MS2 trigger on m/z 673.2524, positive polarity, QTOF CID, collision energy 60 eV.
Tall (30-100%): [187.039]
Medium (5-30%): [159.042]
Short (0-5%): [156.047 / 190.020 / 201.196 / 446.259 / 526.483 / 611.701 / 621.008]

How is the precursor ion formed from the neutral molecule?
[2M+Na]+
Chemical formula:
C19H19NO4
Q: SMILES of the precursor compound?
COc1ccc(C(NC(=O)c2ccc3c(c2)CCC3)C(=O)O)cc1
